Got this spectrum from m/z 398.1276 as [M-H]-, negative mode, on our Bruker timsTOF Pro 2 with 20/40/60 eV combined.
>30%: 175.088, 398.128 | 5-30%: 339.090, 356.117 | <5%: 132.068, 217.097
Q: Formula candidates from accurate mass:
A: C21H22ClN3O3 (-0.2 ppm), C12H23F5N3O4P (+0.6 ppm), C12H24F3NO10 (-0.9 ppm), C18H26ClN3O3S (-8.7 ppm), C15H20F2N7O2P (-8.9 ppm); 135 CHNOPSFCl formulas within 10 ppm
Q: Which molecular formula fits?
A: C21H22ClN3O3
Q: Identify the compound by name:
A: N-(1-acetyl-2,3-dihydro-1H-indol-5-yl)-3-(4-chlorophenyl)-3-acetamidopropanamide
Q: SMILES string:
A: CC(=O)NC(CC(=O)Nc1ccc2c(c1)CCN2C(C)=O)c1ccc(Cl)cc1
